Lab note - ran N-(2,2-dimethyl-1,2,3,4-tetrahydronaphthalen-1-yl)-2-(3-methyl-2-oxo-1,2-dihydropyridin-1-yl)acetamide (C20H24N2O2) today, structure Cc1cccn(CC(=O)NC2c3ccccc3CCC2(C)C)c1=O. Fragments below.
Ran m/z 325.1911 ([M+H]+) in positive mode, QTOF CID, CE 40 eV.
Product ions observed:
big peaks (> 30 %): 117.0706 [C9H9+], 122.0609 [C7H8NO+], 159.1178 [C12H15+] | mid-size peaks (5–30 %): 92.0502 [C6H6N+], 115.0553 [C9H7+], 131.0864 [C10H11+], 150.0560 [C8H8NO2+] | small peaks (≤ 5 %): 91.0547 [C7H7+]
Ion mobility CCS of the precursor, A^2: 181.8
